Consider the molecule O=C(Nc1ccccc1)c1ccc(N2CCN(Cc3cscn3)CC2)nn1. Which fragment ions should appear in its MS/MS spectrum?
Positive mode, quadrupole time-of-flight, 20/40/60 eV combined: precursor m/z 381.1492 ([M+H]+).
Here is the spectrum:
{98.007 18%; 134.084 10%; 241.109 48%; 260.086 12%; 288.092 96%; 381.150 100%}
Collision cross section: 202.1
